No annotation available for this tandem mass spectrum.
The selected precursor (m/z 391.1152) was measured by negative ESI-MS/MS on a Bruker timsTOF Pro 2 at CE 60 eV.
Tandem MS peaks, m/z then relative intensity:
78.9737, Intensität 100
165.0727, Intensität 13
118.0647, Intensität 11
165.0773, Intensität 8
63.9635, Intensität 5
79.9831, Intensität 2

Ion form [M-H]-; neutral M computed as 391.1152 + 1.0073 = 392.1225.
At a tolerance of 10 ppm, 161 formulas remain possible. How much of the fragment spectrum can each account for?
C18H26ClFO4S +0.1 ppm, 100%
C11H20N8O6S -0.4 ppm, 100%
C17H26FO5PS +0.6 ppm, 100%
C19H24N2O3S2 -0.9 ppm, 100%
C13H25N6O2PS2 +1.7 ppm, 100%
Explained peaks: C19H24N2O3S2 ties C11H20N8O6S. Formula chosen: C19H24N2O3S2 (-0.9 ppm, RDBE 9).
Taking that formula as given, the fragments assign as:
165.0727 C10H13S-, loss of C9H10N2O3S
118.0647 C8H8N-, loss of C11H15NO3S2
78.9737 HNO2S-, loss of C19H22NOS
63.9635 O2S-, loss of C19H23N2OS
Portions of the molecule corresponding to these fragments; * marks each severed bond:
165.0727 *c1cc2c(s1)CCCCCC2
118.0647 *Cc1ccc(CN*)cc1
78.9737 *S(N)(=O)=O
Spectrum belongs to N-{[4-(sulfamoylmethyl)phenyl]methyl}-4H,5H,6H,7H,8H,9H-cycloocta[b]thiophene-2-carboxamide (C19H24N2O3S2); structure given as NS(=O)(=O)Cc1ccc(CNC(=O)c2cc3c(s2)CCCCCC3)cc1.
